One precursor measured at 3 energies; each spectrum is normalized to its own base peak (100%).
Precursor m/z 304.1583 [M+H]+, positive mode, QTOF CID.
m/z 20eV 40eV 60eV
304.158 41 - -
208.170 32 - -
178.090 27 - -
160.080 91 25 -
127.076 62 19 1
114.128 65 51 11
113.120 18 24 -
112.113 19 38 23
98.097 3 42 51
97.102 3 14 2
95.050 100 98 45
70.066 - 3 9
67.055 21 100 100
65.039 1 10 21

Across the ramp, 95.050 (C6H7O+) is the base peak at the low end and 67.055 (C5H7+) at the high end.
FRAGMENTS	178.090 C7H16NO2S+, 160.080 C7H14NOS+, 127.076 C7H11O2+, 114.128 C7H16N+, 113.120 C7H15N+, 112.113 C7H14N+, 98.097 C6H12N+, 97.102 C7H13+
FORMULA	C14H25NO4S
SMILES	COC(=O)C1CCCC1S(=O)(=O)N1CC(C)CC(C)C1
NAME	methyl 2-[(3,5-dimethylpiperidin-1-yl)sulfonyl]cyclopentane-1-carboxylate
